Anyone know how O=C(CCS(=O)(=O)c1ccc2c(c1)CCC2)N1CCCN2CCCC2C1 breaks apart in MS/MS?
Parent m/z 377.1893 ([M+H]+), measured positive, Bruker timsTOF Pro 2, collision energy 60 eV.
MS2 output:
84.0448:10 84.0816:10 96.0811:8 98.0968:16 112.0766:32 113.1078:7 115.0548:11 116.0624:34 137.0426:15 139.1236:13 141.1392:23 165.0373:100
Collision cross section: 188.4
